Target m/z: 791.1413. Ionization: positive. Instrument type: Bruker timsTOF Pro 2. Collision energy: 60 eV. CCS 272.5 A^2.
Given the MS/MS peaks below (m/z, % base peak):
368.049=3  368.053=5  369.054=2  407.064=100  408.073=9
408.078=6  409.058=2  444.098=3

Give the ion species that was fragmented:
[2M+Na]+
Formula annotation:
C17H15F3N2O3S
